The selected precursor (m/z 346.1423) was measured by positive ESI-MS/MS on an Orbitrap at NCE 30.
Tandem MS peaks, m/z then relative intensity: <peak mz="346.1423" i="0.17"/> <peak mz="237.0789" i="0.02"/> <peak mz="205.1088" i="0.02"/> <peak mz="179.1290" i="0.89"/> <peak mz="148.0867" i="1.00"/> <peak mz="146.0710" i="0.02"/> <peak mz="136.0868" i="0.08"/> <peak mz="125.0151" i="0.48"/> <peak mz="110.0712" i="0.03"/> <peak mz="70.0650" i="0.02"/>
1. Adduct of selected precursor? [M+H]+
2. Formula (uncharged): C17H20ClN5O
3. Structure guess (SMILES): Cc1ccc(N2CC(N(C)C(=O)NCc3ccc(Cl)cc3)C2)nn1
